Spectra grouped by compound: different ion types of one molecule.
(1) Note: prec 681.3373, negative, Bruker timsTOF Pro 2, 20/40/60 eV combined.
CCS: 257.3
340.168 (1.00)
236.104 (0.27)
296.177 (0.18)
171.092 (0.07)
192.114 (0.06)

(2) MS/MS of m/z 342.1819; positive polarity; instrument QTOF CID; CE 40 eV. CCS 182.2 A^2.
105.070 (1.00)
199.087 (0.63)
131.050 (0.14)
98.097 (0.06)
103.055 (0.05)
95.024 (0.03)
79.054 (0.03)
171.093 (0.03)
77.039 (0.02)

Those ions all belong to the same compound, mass 341.1723 from 681.3373 as [2M-H]-, 341.1746 from 342.1819 as [M+H]+.
formula: C19H23N3O3
fragments: from the [M+H]+ precursor, 199.087 C12H11N2O+; 105.070 C8H9+; 103.055 C8H7+; 98.097 C6H12N+; 95.024 C4H3N2O+
smiles: CC1CCC(C(=O)O)CN1C(=O)c1ccn(CCc2ccccc2)n1
name: 6-methyl-1-[1-(2-phenylethyl)-1H-pyrazole-3-carbonyl]piperidine-3-carboxylic acid
